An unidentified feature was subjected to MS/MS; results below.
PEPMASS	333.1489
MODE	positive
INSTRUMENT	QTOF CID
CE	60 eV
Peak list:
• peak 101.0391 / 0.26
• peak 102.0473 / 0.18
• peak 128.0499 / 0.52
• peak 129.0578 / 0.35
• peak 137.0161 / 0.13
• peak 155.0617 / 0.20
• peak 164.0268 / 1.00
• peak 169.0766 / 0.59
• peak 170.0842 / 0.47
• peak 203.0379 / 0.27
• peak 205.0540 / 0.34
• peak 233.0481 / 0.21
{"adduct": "[M+H]+", "formula": "C17H21ClN4O", "smiles": "c1cc(-n2nc(C)c(Cl)c2C)ccc1C(=O)N1CCC(CN)C1"}
